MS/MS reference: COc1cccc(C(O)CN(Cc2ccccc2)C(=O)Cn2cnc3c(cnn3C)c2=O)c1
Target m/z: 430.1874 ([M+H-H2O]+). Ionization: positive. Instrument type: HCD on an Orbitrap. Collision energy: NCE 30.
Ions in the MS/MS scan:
(91.054 18)
(163.061 22)
(181.072 29)
(191.056 100)
(240.139 3)
